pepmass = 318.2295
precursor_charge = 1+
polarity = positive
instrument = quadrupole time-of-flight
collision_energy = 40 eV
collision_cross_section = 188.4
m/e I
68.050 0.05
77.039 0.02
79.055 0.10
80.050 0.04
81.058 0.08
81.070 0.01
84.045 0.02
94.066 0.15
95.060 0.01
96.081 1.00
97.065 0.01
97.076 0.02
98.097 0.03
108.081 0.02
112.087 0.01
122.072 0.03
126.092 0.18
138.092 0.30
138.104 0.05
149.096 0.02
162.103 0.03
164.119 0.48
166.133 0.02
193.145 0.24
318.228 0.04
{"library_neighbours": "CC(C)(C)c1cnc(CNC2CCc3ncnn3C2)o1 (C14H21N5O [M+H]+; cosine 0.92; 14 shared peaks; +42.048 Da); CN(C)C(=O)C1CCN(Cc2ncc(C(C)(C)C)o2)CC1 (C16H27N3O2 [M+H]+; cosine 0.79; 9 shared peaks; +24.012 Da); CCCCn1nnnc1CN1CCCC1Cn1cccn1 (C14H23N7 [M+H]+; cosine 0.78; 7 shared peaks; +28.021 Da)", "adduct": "[M+H]+", "candidate_formulas": "C14H28FN5O2 (-1.5 ppm), C17H27N5O (+2.1 ppm), C15H32N3O2P (-3.1 ppm), C16H31NO5 (+6.3 ppm), C14H31N5OS (-8.5 ppm); 8 CHNOPSFCl formulas within 10 ppm", "formula": "C17H27N5O", "smiles": "CC(C)c1nc2n(n1)CC(NCc1ncc(C(C)(C)C)o1)CC2", "name": "N-[(5-tert-butyl-1,3-oxazol-2-yl)methyl]-2-(propan-2-yl)-5H,6H,7H,8H-[1,2,4]triazolo[1,5-a]pyridin-6-amine"}
